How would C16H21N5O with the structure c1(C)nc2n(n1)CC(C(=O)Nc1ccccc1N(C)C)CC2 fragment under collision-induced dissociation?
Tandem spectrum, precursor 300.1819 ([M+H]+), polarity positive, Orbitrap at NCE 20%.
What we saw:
137.1072 [11]
149.1072 [8]
164.0817 [21]
282.1712 [4]
300.1815 [100]
